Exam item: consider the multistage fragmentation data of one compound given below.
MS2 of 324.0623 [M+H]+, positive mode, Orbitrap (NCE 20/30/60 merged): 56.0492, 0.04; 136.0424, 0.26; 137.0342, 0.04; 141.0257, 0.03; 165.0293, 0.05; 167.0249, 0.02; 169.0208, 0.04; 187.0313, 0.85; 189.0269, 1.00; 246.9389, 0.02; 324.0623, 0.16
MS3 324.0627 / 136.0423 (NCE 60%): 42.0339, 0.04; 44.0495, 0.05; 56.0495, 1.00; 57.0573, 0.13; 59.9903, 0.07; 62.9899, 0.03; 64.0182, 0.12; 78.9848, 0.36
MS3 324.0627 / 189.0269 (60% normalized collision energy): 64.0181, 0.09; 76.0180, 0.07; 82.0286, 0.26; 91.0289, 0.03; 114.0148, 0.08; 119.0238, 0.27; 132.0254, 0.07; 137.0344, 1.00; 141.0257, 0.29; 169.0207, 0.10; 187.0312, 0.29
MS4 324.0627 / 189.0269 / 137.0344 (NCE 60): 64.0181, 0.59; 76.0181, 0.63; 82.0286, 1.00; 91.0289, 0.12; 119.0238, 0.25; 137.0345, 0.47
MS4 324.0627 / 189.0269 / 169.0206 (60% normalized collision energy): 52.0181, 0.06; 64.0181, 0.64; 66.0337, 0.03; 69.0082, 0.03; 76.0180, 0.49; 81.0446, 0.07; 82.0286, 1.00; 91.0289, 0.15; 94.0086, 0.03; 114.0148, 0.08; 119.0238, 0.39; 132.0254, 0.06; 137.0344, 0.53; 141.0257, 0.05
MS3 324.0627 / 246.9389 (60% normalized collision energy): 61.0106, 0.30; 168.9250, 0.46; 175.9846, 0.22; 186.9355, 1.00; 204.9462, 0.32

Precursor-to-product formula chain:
C11H13F3N3O3S+, minus C7H3F3N2O gives C4H10NO2S+
C11H13F3N3O3S+, minus C4H9NO2S gives C7H4F3N2O+, minus FH gives C7H3F2N2O+
Question: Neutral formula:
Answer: C11H12F3N3O3S
Question: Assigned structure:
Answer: O=C(Nc1ccc(C(F)(F)F)nc1)N1CCS(=O)(=O)CC1
